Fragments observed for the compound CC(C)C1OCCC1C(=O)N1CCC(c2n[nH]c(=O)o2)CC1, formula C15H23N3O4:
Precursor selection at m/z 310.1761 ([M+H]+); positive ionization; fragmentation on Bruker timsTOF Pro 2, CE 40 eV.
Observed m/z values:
above 30% of base peak | 95.0859 [C7H11+],170.0933 [C7H12N3O2+],292.1664 [C15H22N3O3+]
5-30% | 84.0809 [C5H10N+],112.0761 [C6H10NO+],125.0721 [C6H9N2O+],152.0824 [C7H10N3O+],153.0663 [C7H9N2O2+],168.0773 [C7H10N3O2+],196.0724 [C8H10N3O3+],236.1035 [C11H14N3O3+],249.1606
CCS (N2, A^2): 174.1
